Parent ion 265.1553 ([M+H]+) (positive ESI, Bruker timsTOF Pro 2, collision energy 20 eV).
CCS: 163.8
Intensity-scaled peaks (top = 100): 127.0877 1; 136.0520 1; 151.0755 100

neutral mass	264.1474
precursor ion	C14H21N2O3+
fragments	151.0755 C9H11O2+
formula	C14H20N2O3
rdbe	6
groups	methoxy, urea, benzene ring
smiles	COc1ccc(CNC(=O)NCC2CC2)cc1OC
